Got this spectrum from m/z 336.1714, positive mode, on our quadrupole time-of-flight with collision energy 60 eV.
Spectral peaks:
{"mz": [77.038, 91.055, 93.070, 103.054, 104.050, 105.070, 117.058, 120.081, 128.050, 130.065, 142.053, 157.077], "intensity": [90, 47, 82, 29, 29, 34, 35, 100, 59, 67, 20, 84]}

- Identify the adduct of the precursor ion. [M+H]+
- Assigned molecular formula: C20H21N3O2
- What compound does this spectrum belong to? N-{[2-(methoxymethyl)phenyl]methyl}-2-(1-phenyl-1H-pyrazol-4-yl)acetamide
- Structural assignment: COCc1ccccc1CNC(=O)Cc1cnn(-c2ccccc2)c1
